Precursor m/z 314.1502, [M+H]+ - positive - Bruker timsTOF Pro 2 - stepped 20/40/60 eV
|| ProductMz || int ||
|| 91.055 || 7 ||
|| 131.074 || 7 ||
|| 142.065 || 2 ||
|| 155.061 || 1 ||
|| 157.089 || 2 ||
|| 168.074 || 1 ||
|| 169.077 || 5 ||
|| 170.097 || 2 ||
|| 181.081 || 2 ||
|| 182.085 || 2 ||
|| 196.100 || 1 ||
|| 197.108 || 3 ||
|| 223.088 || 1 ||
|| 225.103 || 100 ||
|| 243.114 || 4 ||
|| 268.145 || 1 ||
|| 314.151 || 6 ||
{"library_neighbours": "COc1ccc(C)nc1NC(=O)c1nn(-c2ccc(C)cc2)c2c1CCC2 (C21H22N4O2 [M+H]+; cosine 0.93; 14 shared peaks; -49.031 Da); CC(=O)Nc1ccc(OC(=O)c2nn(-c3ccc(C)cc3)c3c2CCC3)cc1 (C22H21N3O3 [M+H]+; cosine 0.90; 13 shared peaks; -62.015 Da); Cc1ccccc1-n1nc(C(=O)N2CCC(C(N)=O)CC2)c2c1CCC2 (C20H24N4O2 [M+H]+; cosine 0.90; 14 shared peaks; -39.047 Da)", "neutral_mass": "313.1426", "candidate_formulas": "C17H19N3O3 (+0.9 ppm), C11H20N7O2P (+4.2 ppm), C12H19F4N3O2 (+5.1 ppm), C15H16FN7 (-7.0 ppm); 35 CHNOPSFCl formulas within 10 ppm", "formula": "C17H19N3O3", "fragments": "225.103 C14H13N2O+, 169.077 C11H9N2+, 91.055 C7H7+", "smiles": "C(=O)(O)C(C)NC(=O)c1nn(-c2ccc(C)cc2)c2c1CCC2"}
